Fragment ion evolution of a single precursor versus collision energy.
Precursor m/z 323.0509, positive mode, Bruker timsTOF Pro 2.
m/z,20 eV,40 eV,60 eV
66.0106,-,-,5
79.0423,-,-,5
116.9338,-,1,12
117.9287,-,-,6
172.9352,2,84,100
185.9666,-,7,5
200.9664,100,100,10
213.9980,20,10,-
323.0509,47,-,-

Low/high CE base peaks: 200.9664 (C6H6BrN2O+) / 172.9352 (C4H2BrN2O+).
Which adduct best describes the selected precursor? [M+H]+. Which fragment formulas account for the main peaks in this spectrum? 213.9980 C7H9BrN3+, 200.9664 C6H6BrN2O+, 172.9352 C4H2BrN2O+. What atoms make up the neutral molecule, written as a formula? C13H15BrN4O. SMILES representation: n1(CC)cc(Br)c(C(=O)N(C)c2cccc(C)n2)n1.
